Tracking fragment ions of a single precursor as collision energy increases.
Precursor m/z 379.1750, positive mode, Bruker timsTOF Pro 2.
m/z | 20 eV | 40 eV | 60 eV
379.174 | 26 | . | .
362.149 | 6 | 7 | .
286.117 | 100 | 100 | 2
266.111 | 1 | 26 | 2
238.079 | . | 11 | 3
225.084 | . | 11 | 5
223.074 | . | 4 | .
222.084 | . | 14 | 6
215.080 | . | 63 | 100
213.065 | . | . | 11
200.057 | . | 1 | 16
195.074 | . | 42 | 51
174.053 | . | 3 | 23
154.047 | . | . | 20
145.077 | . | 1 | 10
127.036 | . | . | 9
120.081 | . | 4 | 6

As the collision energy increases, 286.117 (C13H15F3N3O+) gives way to 215.080 (C10H10F3N2+) as the dominant ion.
Ionization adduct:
[M+H]+
Peak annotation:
286.117 C13H15F3N3O+; 266.111 C13H14F2N3O+; 238.079 C11H10F2N3O+; 225.084 C11H11F2N2O+; 222.084 C11H10F2N3+; 215.080 C10H10F3N2+; 213.065 C10H8F3N2+; 200.057 C9H7F3N2+
What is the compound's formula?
C19H21F3N4O
Library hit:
2-methyl-N-[2-(phenylamino)ethyl]-4-(trifluoromethyl)-5,6,7,8-tetrahydroquinazoline-6-carboxamide
Best-matching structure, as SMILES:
Cc1nc2c(c(C(F)(F)F)n1)CC(C(=O)NCCNc1ccccc1)CC2
